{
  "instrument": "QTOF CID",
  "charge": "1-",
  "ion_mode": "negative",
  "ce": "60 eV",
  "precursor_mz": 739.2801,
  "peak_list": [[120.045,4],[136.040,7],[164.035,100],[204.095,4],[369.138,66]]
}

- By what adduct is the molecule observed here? [2M-H]-
- Based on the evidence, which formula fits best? C19H19FN4O3
- What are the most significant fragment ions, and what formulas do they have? 164.035 C8H6NO3-; 136.040 C7H6NO2-; 120.045 C7H6NO-
- Any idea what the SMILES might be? Cc1cc(O)cc(=O)n1CC(=O)N1CCN(c2ccc(C#N)cc2F)CC1
- Name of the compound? 3-fluoro-4-{4-[2-(4-hydroxy-6-methyl-2-oxo-1,2-dihydropyridin-1-yl)acetyl]piperazin-1-yl}benzonitrile
